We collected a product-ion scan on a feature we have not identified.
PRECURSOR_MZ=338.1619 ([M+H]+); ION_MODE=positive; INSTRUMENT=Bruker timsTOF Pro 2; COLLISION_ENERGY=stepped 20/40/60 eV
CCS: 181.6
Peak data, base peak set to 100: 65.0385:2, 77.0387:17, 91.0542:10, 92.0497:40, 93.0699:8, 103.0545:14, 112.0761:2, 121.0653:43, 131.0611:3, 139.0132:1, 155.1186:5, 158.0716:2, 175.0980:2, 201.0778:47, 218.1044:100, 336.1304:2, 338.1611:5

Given [M+H]+, one obtains M = 338.1619 - 1.0073 = 337.1546 Da.
The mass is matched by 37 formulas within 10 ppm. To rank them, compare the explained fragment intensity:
C18H19N5O2 +2.2 ppm, 99%
C13H20ClN9 +4.8 ppm, 99%
C13H17F2N9 -8.5 ppm, 99%
C16H18F3N5 +9.5 ppm, 99%
Both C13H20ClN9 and C18H19N5O2 rationalize the MS/MS pattern to the same extent, and the correct formula is C18H19N5O2 (+2.2 ppm, RDBE 12).
Product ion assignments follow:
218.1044 C10H12N5O+, loss of C8H8O
201.0778 C10H9N4O+, loss of C8H11NO
121.0653 C8H9O+, loss of C10H11N5O
103.0545 C8H7+, loss of C10H13N5O2
92.0497 C6H6N+, loss of C12H14N4O2
91.0542 C7H7+, loss of C11H13N5O2; benzyl/tropylium
77.0387 C6H5+, loss of C12H15N5O2; phenyl
Product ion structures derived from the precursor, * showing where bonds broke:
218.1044 *NC(=O)Nc1ccn(Cc2ccccn2)n1
201.0778 *C(=O)Nc1ccn(Cc2ccccn2)n1
121.0653 *C(C)c1cccc(O)c1
103.0545 *c1cccc(C(*)C)c1
Confirmed: CC(NC(=O)Nc1ccn(Cc2ccccn2)n1)c1cccc(O)c1 (C18H19N5O2).
